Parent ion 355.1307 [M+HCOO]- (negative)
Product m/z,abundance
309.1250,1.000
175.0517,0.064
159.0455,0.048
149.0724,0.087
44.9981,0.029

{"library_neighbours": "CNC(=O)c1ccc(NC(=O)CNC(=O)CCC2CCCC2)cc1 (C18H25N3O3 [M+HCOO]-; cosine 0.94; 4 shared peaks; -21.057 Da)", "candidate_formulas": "C11H18N8OS (+0.2 ppm), C12H24Cl2N4O (-0.7 ppm), C15H19FN2O4 (-1.3 ppm), C18H18N2O3 (+2.4 ppm); 20 CHNOPSFCl formulas within 5 ppm", "formula": "C18H18N2O3", "smiles": "CNC(=O)c1cccc(NC(=O)C2CCOc3ccccc32)c1", "instrument": "Orbitrap ID-X", "collision_energy": "20% (normalized)"}
